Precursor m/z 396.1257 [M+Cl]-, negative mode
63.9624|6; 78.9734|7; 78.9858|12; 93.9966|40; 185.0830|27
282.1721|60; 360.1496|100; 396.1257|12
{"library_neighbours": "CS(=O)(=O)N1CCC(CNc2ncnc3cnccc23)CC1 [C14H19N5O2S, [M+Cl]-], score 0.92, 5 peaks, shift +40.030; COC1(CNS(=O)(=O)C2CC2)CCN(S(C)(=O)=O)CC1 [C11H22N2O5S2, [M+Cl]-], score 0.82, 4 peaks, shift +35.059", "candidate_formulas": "C14H27ClF3N3S (-0.9 ppm), C16H25ClFN3O3 (-1.5 ppm), C19H24ClN3O2 (+1.6 ppm), C17H23N5O2S (-2.6 ppm), C11H22F3N5O5 (-2.8 ppm); 32 CHNOPSFCl formulas within 5 ppm", "formula": "C17H23N5O2S", "smiles": "Cc1nc(NC2CCCC2CNS(C)(=O)=O)cc(-c2ccccn2)n1", "instrument": "Orbitrap ID-X, MSn scans merged into one pseudo-MS2", "collision_energy": "merged NCE 15/20/40/60"}
